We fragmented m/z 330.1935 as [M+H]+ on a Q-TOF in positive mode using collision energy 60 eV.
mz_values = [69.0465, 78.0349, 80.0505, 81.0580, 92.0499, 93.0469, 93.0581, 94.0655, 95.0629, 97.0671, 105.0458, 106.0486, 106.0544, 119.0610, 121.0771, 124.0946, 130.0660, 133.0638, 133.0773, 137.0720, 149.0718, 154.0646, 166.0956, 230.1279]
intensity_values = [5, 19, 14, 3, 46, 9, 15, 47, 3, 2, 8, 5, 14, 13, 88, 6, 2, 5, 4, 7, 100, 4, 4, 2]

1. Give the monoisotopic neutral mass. 329.1852
2. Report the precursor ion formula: C17H24N5O2+
3. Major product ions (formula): 149.0718 C8H9N2O+, 121.0771 C7H9N2+, 94.0655 C6H8N+, 92.0499 C6H6N+, 78.0349 C5H4N+
4. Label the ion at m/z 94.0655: C6H8N+
5. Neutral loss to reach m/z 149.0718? C9H15N3O
6. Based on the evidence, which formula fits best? C17H23N5O2
7. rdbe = 9
8. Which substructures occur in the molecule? amide; alcohol; aniline nitrogen; pyridine; imidazole
9. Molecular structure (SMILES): CN(C)c1ccncc1C(=O)NC1CC(Cn2ccnc2)CC1O
10. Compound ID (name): rac-4-(dimethylamino)-N-[(1R,2R)-2-hydroxy-4-[(1H-imidazol-1-yl)methyl]cyclopentyl]pyridine-3-carboxamide
